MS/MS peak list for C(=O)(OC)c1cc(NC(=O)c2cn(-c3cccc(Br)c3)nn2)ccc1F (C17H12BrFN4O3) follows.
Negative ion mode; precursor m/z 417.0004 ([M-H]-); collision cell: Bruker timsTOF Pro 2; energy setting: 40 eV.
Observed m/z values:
{"mass_to_charge": [78.919,109.033,110.042,133.032,168.045,192.042,192.045,192.048,192.052,193.962,281.072], "I": [0.919,0.119,0.039,0.463,0.499,0.079,0.082,0.104,0.101,1.000,0.027]}
Collision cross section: 195.7
